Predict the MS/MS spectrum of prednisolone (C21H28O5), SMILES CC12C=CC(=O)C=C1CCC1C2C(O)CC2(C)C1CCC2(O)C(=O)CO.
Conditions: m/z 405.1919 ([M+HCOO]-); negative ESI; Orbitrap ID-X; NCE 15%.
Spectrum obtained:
30-100%: 329.1743 [C20H25O4-]; 405.1903 | 5-30%: 44.9978; 359.1847 [C21H27O5-] | 0-5%: 327.1590 [C20H23O4-]
